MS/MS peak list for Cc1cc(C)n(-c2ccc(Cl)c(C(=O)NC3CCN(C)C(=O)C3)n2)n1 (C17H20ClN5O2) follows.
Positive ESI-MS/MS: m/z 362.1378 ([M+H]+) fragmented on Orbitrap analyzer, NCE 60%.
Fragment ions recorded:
    44.0495|17 [C2H6N+]
    91.0542|4
    109.0760|19 [C6H9N2+]
    112.0757|100 [C6H10NO+]
    131.0856|18
    171.0792|44 [C10H9N3+]
    206.0482|5 [C10H9ClN3+]
    224.0588|6 [C10H11ClN3O+]
